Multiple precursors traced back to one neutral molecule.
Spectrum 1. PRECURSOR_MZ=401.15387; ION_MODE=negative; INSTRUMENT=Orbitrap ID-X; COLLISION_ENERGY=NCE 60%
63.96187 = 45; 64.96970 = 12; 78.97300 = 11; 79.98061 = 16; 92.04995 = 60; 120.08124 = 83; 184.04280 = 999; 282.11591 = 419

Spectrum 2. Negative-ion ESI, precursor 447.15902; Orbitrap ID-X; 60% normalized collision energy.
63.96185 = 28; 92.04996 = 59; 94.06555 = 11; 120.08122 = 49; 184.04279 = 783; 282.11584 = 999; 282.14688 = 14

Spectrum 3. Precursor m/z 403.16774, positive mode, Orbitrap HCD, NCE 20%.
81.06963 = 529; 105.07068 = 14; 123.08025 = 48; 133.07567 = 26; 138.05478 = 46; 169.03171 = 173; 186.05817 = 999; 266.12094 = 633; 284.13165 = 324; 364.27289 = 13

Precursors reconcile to 402.1611 from 401.15387 as [M-H]-; 402.1608 from 447.15902 as [M+HCOO]-; 402.1605 from 403.16774 as [M+H]+.
- Proposed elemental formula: C21H26N2O4S
- Fragment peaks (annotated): from the [M+HCOO]- precursor, 282.11584 C14H20NO3S-, 120.08122 C8H10N-, 92.04996 C6H6N-
- Output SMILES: Cc1ccc(C)c(S(=O)(=O)NC2CCCC(OC(=O)Nc3ccccc3)C2)c1
